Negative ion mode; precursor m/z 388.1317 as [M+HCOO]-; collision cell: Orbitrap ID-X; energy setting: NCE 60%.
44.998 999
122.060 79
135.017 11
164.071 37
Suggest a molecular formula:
C18H18FN3O3
Annotated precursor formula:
C19H19FN3O5-
Detected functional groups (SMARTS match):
urea, benzene ring, furan, aryl fluoride
2D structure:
c1(F)ccc(CNC(=O)NCc2ccc(-c3c(C)noc3C)o2)cc1
